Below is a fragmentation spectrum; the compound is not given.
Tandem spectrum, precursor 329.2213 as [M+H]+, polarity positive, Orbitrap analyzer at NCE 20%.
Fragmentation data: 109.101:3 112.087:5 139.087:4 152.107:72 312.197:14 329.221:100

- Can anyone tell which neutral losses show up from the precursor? H3N (ammonia) to 312.197
- Empirical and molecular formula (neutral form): C20H28N2O2
- Output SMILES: O=C(CC1CC2CCC(C1)N2)Nc1ccc(OC2CCCC2)cc1
